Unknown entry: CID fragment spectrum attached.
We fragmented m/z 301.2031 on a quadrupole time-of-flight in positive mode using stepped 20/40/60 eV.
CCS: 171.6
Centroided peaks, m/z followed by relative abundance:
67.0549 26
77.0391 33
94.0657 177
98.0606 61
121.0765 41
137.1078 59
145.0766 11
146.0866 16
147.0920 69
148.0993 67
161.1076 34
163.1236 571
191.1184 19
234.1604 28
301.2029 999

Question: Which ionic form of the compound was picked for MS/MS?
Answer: [M+H]+
Question: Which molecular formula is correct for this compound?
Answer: C17H24N4O
Question: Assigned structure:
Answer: CC(C)c1nc2c([nH]1)CC(C(=O)NCCn1cccc1)CC2
Question: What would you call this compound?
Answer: 2-(propan-2-yl)-N-[2-(1H-pyrrol-1-yl)ethyl]-4,5,6,7-tetrahydro-1H-1,3-benzodiazole-6-carboxamide
